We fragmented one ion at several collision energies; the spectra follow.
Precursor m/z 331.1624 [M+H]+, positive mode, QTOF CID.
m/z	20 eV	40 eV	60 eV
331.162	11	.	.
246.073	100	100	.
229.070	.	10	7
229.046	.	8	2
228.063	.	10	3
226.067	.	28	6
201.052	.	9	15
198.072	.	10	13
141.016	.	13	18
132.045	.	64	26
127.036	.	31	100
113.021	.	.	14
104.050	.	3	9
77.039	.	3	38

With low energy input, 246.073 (C14H10F2NO+) is the prominent product ion; with high energy input, 127.036 (C7H5F2+) is.
MS2 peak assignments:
246.073 C14H10F2NO+; 228.063 C14H8F2N+; 226.067 C14H9FNO+; 201.052 C13H7F2+; 132.045 C8H6NO+; 127.036 C7H5F2+; 113.021 C6H3F2+; 77.039 C6H5+
Composition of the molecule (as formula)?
C19H20F2N2O
Canonical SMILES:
O=C(c1ccccc1NCc1cc(F)cc(F)c1)N1CCCCC1
